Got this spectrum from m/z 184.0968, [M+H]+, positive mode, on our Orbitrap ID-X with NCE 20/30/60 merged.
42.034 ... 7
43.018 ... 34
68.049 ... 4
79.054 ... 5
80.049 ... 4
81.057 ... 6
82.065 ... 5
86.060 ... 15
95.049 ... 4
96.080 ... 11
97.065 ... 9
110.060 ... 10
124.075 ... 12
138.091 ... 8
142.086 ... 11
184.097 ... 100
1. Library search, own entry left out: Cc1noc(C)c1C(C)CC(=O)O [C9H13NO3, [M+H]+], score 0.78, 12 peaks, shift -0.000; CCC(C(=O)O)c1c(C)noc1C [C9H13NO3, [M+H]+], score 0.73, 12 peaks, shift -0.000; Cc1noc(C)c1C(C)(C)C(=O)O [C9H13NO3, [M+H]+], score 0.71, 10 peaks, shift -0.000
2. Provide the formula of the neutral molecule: C9H13NO3
3. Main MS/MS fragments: 142.086 C7H12NO2+, 138.091 C8H12NO+, 124.075 C7H10NO+, 110.060 C6H8NO+, 96.080 C6H10N+, 82.065 C5H8N+, 81.057 C5H7N+, 43.018 C2H3O+
4. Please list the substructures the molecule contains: carboxylic acid
5. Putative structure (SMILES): Cc1noc(C)c1CC(C)C(=O)O
6. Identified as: 3-(dimethyl-1,2-oxazol-4-yl)-2-methylpropanoic acid
